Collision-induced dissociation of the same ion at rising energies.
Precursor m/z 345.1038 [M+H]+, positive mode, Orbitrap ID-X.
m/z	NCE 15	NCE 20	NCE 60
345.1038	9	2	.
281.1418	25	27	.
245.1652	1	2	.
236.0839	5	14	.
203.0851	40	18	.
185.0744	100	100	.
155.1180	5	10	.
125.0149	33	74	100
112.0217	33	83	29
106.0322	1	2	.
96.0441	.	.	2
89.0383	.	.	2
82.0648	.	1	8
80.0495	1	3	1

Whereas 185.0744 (C8H13N2OS+) is the most intense fragment under gentle conditions, 125.0149 (C7H6Cl+) prevails under harsh ones.
Formula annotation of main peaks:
203.0851 C8H15N2O2S+; 185.0744 C8H13N2OS+; 155.1180 C8H15N2O+; 125.0149 C7H6Cl+; 112.0217 C5H6NS+
Formula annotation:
C15H21ClN2O3S
Which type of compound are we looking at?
Piperidines / Piperidinecarboxylic acids and derivatives
Can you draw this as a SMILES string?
S(=O)(=O)(Cc1ccc(Cl)cc1)N1CCC(C(=O)N(C)C)CC1
